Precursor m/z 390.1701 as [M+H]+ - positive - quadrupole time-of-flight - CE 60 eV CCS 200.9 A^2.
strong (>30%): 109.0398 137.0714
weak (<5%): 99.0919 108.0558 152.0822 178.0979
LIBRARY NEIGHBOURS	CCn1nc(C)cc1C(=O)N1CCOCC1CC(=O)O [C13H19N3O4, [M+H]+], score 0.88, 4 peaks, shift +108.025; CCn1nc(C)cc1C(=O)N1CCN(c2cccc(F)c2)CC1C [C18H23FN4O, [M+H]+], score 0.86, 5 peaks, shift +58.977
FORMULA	C19H24ClN5O2
FRAGMENTS	137.0714 C7H9N2O+; 109.0398 C5H5N2O+
GROUPS	amide, tertiary amine, benzene ring, piperazine, pyrazole, aryl chloride
SMILES	CCn1nc(C)cc1C(=O)N1CCN(CC(=O)Nc2ccccc2Cl)CC1
